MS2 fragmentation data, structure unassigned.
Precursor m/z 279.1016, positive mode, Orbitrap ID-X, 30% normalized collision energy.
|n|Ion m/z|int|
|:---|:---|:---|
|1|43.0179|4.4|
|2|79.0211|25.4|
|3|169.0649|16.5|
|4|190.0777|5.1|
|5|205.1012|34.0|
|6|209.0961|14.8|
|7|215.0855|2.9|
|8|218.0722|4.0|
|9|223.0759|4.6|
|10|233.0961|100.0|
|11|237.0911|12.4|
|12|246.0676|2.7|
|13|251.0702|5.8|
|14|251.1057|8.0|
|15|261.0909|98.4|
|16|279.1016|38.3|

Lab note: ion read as [M+H]+, so M = 279.1016 - 1.0073 = 278.0943 Da.
Mass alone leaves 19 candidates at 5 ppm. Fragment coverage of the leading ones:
C18H14O3 +0.1 ppm, 90%
C9H16FN4O3P -0.3 ppm, 89%
C10H15F5O3 +0.7 ppm, 80%
C10H16ClFN4O2 -0.9 ppm, 77%
C8H12F2N6O3 +1.5 ppm, 93%
Tied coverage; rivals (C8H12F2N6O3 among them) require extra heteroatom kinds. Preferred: C18H14O3, +0.1 ppm, RDBE 12.
So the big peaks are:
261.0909 C18H13O2+, loss of water (H2O)
251.1057 C17H15O2+, loss of carbon monoxide (CO)
237.0911 C16H13O2+, loss of C2H2O
233.0961 C17H13O+, loss of CH2O2
209.0961 C15H13O+, loss of C3H2O2
205.1012 C16H13+, loss of C2H2O3
169.0649 C12H9O+, loss of C6H6O2
Annotated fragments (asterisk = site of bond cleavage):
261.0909 *CC(C)C1=C(*)c2ccc3c(C)cccc3c2C(=O)C1=O
169.0649 *C(=O)c1c(*)ccc2c(C)cccc12
The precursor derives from Dihydrotanshinone I (C18H14O3), SMILES Cc1cccc2c3c(ccc12)C1=C(C(=O)C3=O)C(C)CO1.
Class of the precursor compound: Lipids and lipid-like molecules > Prenol lipids > Diterpenoids
Which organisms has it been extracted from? Salvia miltiorrhiza, Salvia yunnanensis, Salvia aerea, Veronicastrum sibiricum and others
